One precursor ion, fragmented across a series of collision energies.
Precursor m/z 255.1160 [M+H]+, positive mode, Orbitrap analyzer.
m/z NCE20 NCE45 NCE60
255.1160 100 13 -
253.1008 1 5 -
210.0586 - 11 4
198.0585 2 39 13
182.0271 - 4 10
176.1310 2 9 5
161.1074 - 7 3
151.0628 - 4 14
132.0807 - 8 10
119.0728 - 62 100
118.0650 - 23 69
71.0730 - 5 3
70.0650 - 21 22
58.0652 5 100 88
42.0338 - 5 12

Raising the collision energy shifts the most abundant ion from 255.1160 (C12H19N2O2S+) to 119.0728 (C8H9N+).
FORMULA	C12H18N2O2S
SMILES	C1CN(c2ccc(S(C)(=O)=O)cc2)CCN1C
